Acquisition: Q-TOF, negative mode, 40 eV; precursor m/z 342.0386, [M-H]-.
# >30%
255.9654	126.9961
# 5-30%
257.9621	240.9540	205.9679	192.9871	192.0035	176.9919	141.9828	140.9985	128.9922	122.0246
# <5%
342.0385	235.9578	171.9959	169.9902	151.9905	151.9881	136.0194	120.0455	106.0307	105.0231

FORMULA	C12H16ClF2NO4S
SMILES	CCCC(O)CNS(=O)(=O)c1ccc(OC(F)F)c(Cl)c1
